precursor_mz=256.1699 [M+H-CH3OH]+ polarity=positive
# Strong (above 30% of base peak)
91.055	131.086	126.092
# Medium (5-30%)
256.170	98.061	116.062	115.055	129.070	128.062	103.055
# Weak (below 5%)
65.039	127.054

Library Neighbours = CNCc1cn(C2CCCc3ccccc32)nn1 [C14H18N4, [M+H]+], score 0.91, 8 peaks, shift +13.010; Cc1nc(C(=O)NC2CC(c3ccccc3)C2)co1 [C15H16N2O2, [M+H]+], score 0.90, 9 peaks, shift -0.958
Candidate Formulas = C18H25NO2 (+1.1 ppm), C15H26FNO3 (-2.9 ppm), C13H25F4NO (+5.6 ppm), C11H22FN7O (+6.4 ppm), C16H24F3N (+9.6 ppm); 8 CHNOPSFCl formulas within 10 ppm
Formula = C18H25NO2
Fragments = 131.086 C10H11+, 126.092 C7H12NO+, 116.062 C9H8+, 98.061 C5H8NO+, 91.055 C7H7+
Diagnostic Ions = 91.055 = benzyl/tropylium
Groups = amide; methoxy; benzene ring
Smiles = c1cccc(C2CC2CNC(=O)C2(CCOC)CCC2)c1
Instrument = Bruker timsTOF Pro 2
Collision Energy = 20/40/60 eV combined
Ccs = 163.2
